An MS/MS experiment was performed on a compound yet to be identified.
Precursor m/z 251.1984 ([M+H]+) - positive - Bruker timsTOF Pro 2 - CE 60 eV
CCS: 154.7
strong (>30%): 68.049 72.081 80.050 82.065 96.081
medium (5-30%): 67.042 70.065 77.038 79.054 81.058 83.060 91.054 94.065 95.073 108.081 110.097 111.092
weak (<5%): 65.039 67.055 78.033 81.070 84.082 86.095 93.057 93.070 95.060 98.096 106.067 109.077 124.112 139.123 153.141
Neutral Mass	250.1906
Formula	C12H22N6
Smiles	CC(c1nnnn1C)N1C2CCC1CN(C)CC2
Name	rac-(1R,6S)-3-methyl-9-[1-(1-methyl-1H-1,2,3,4-tetrazol-5-yl)ethyl]-3,9-diazabicyclo[4.2.1]nonane
